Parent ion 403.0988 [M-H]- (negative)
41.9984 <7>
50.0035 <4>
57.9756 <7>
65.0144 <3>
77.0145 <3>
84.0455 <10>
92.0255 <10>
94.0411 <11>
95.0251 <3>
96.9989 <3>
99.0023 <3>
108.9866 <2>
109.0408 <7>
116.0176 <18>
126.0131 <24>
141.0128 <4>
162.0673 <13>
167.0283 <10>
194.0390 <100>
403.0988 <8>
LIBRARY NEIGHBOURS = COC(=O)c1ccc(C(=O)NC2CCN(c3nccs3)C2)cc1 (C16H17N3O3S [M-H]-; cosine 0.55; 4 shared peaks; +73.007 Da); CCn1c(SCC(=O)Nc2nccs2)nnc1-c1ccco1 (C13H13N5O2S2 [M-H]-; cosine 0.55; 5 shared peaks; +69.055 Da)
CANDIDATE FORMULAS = C10H19F6N4O4P (+3.1 ppm), C19H21ClN4O2S (-3.2 ppm), C19H17F5O4 (+3.4 ppm); 100 CHNOPSFCl formulas within 5 ppm
FORMULA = C19H21ClN4O2S
FRAGMENTS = 194.0390 C8H8N3OS-, 126.0131 C4H4N3S-, 116.0176 C4H6NOS-
DIAGNOSTIC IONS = 41.9984 = cyanate
SMILES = O=C(CCCSc1ccc(NC(=O)C2CC2)nn1)NCc1ccccc1Cl
INSTRUMENT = Orbitrap ID-X, MSn scans merged into one pseudo-MS2
COLLISION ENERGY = NCE 20/30/40/60 merged
